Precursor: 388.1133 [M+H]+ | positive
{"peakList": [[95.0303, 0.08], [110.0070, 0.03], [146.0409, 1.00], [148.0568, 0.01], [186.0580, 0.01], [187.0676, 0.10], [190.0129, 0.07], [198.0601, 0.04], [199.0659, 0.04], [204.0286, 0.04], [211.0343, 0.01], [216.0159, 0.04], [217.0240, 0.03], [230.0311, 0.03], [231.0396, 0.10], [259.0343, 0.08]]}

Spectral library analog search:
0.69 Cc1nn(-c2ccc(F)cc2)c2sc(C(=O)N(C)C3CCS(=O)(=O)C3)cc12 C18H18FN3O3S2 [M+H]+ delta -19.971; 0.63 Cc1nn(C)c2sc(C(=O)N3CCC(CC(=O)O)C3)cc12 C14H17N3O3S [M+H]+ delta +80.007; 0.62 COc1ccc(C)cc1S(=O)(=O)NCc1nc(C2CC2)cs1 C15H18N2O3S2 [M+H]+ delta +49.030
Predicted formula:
C19H18FN3O3S
For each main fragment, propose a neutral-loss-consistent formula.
259.0343 C13H8FN2OS+, 231.0396 C12H8FN2S+, 217.0240 C11H6FN2S+, 95.0303 C6H4F+
Resolved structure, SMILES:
Cc1nn(-c2ccc(F)cc2)c2sc(C(=O)N(C)C3CC(C(=O)O)C3)cc12
Identify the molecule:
(1s,3s)-3-[N-methyl-1-(4-fluorophenyl)-3-methyl-1H-thieno[2,3-c]pyrazole-5-amido]cyclobutane-1-carboxylic acid
MS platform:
Bruker timsTOF Pro 2
Collision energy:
60 eV
CCS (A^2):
196.5
